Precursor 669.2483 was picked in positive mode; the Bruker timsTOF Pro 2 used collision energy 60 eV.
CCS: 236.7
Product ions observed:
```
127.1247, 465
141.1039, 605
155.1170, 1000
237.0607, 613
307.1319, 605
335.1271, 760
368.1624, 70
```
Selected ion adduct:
[2M+H]+
Empirical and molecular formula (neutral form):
C16H19ClN4O2
Key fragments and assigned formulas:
335.1271 C16H20ClN4O2+; 155.1170 C8H15N2O+; 141.1039 C7H13N2O+
Putative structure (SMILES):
CC(C)N1CCN(Cc2nc3ccc(Cl)cc3c(=O)[nH]2)CC1=O
